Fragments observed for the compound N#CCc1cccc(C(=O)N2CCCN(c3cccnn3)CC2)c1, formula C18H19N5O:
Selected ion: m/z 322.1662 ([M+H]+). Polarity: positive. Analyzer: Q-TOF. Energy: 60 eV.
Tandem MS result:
peak_mz	Rel. Int.	annotation
89.0390	33	C7H5+
108.0559	5	C5H6N3+
116.0503	100	C8H6N+
144.0453	33	C9H6NO+
CCS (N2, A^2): 167.7
